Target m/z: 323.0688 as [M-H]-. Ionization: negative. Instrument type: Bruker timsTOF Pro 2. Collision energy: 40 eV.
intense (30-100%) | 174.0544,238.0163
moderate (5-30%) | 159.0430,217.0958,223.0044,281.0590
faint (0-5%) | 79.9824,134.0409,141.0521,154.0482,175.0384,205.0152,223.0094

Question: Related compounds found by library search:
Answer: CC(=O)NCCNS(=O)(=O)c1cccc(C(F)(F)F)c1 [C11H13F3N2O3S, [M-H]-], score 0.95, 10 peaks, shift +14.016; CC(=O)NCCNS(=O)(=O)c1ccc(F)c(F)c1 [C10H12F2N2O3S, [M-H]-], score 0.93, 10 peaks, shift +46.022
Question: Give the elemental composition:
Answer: C12H15F3N2O3S
Question: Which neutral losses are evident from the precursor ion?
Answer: C2H2O (ketene) to 281.0590
Question: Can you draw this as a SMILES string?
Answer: c1c(S(=O)(=O)NCCNC(C)=O)ccc(C)c1C(F)(F)F
